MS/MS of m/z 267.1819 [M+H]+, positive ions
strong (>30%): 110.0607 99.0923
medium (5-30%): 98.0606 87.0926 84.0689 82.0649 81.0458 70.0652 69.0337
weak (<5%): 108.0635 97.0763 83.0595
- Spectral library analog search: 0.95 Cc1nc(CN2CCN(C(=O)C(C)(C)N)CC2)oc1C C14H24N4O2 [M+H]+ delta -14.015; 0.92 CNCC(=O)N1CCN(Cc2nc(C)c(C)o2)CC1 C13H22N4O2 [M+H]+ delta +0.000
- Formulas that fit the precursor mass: C13H22N4O2 (+1.3 ppm), C10H23FN4O3 (-3.0 ppm), C8H23ClN8 (+4.5 ppm), C11H27N2O3P (-4.9 ppm), C12H27ClN2O2 (-5.6 ppm); 6 CHNOPSFCl formulas within 10 ppm
- Empirical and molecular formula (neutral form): C13H22N4O2
- What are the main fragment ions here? 110.0607 C6H8NO+; 99.0923 C5H11N2+; 84.0689 C4H8N2+; 70.0652 C4H8N+; 69.0337 C4H5O+
- Which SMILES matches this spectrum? Cc1nc(CN2CCN(C(=O)C(C)N)CC2)oc1C
- Instrument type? Bruker timsTOF Pro 2
- Energy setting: 60 eV
- Collision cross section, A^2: 159.4
